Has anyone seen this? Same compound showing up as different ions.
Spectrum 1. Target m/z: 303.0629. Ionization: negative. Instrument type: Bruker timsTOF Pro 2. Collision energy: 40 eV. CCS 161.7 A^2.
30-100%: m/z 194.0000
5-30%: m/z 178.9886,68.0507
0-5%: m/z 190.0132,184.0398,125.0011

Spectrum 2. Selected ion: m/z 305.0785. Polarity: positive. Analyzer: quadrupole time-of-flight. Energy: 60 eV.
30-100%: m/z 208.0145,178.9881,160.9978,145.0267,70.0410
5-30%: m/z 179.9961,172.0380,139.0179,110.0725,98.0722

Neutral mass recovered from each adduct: 304.0702 from 303.0629 as [M-H]-, 304.0712 from 305.0785 as [M+H]+.
formula	C12H12ClF3N4
fragments	from the [M+H]+ precursor, 208.0145 C8H6ClF3N+; 178.9881 C7H3ClF3+; 160.9978 C7H4ClF2+; 145.0267 C7H4F3+; 70.0410 C2H4N3+
smiles	C(F)(F)(F)c1cc(NCc2cnnn2CC)ccc1Cl
